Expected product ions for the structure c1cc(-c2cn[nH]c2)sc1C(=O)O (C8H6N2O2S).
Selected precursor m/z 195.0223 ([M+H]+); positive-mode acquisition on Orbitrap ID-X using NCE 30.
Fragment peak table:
(195.0220,59)
(177.0116,17)
(168.0112,15)
(151.0321,65)
(150.0006,16)
(130.0287,9)
(124.0212,100)
(118.0522,13)
(97.0103,16)
(80.0491,49)
(45.0333,6)
